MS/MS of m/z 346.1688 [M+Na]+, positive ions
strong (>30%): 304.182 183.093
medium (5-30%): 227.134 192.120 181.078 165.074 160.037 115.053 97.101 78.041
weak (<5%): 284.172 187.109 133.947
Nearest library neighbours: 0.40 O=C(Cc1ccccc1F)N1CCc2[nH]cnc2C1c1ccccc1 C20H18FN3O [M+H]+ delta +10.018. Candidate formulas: C12H26FN5O2S (+1.4 ppm), C7H21F4N9O (-2.9 ppm), C17H23F2N3O (-4.1 ppm), C14H27ClFN3O2 (+6.2 ppm); 23 CHNOPSFCl formulas within 10 ppm. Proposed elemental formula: C17H23F2N3O. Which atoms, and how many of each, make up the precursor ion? C17H23F2N3NaO+. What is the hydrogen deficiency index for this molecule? 7. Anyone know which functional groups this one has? amide, pyrrolidine, pyrazole. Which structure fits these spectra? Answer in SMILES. n1(CC(C)C)cc(C(F)F)c(C(=O)N2CC3CC=CCC3C2)n1. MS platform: Bruker timsTOF Pro 2. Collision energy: 40 eV. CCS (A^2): 189.9.
